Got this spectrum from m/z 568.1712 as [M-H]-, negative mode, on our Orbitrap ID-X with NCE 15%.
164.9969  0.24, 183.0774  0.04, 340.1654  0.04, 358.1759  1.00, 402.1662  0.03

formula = C26H27F4N3O7
fragments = 183.0774 C8H11N2O3-, 164.9969 C6HF4O-
smiles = CC(NC(=O)C(=O)Nc1ccccc1C(C)(C)C)C(=O)NC(CC(=O)O)C(=O)COc1c(F)c(F)cc(F)c1F
name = Emricasan
